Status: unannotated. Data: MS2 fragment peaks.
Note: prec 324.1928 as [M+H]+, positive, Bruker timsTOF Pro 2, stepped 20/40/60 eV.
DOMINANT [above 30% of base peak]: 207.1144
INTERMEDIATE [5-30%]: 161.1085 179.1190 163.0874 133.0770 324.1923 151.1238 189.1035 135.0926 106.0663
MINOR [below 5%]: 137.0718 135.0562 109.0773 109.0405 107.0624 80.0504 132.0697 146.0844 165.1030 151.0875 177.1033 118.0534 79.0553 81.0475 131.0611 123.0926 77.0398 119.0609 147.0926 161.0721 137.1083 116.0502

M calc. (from [M+H]+): 324.1928 - 1.0073 = 323.1855 Da
Q: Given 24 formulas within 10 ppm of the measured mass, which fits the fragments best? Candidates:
C16H25N3O4 +3.1 ppm, 98%
C16H26ClN5 -6.7 ppm, 58%
C9H22FN9O3 +7.9 ppm, 75%
C16H25N3O4 explains the most fragment signal, so it is taken as the formula (+3.1 ppm, 6 rings plus double bonds).
Key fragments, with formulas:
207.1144 C11H15N2O2+, loss of C5H11NO2
189.1035 C11H13N2O+, loss of C5H13NO3
179.1190 C10H15N2O+, loss of C6H11NO3
163.0874 C9H11N2O+, loss of C7H15NO3
161.1085 C10H13N2+, loss of C6H13NO4
151.1238 C9H15N2+, loss of C7H11NO4
135.0926 C8H11N2+, loss of C8H15NO4
133.0770 C8H9N2+, loss of C8H17NO4
106.0663 C7H8N+, loss of C9H18N2O4
Parts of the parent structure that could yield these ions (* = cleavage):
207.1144 *C(=O)c1cn(CC)nc1C1CCOCC1
179.1190 *c1cn(CC)nc1C1CCOCC1
163.0874 *Cn1cc(*)c(C2CCOCC2)n1
Match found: C16H25N3O4 / CCn1cc(C(=O)NC2COCC2OC)c(C2CCOCC2)n1
